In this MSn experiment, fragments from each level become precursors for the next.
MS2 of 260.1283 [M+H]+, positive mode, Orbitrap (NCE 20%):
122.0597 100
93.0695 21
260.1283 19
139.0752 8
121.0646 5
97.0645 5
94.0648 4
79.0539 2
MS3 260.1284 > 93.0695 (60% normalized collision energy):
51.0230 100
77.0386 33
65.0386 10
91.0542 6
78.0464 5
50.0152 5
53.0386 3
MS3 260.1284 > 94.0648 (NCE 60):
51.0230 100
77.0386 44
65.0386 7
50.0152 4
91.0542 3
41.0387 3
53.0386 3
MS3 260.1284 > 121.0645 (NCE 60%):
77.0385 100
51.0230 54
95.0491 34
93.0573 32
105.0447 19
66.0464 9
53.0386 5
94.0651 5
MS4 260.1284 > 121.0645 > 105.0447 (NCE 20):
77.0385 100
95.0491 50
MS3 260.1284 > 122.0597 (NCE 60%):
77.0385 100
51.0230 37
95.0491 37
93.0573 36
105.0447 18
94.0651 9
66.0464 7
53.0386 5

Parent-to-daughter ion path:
C15H18NO3+ -(C8H9NO3)-> C7H9+
C15H18NO3+ -(C9H10O3)-> C6H8N+
C15H18NO3+ -(C7H9NO2)-> C8H9O+
C15H18NO3+ -(C8H10O2)-> C7H8NO+
1. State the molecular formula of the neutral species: C15H17NO3
2. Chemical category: Amino acids, peptides, and analogues
3. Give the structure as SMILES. CC=CC=CC(CC(=O)O)Nc1ccc(C=O)cc1
